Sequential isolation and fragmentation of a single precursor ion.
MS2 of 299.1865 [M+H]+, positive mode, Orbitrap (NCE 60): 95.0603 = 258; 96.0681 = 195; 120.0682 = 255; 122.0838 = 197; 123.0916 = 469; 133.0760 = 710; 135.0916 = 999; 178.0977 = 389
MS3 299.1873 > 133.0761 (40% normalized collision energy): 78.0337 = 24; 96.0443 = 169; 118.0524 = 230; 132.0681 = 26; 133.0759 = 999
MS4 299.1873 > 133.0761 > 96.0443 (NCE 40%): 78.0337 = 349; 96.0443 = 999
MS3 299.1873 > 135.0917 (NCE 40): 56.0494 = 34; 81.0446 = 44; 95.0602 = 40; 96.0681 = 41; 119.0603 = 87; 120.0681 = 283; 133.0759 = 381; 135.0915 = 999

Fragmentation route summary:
C17H23N4O+ -(C9H14N2O)-> C8H9N2+
C17H23N4O+ -(C9H12N2O)-> C8H11N2+
Which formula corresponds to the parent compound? C17H22N4O. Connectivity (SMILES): c1(C2CCN(C(=O)NCCc3ccccc3)C2)nccn1C.
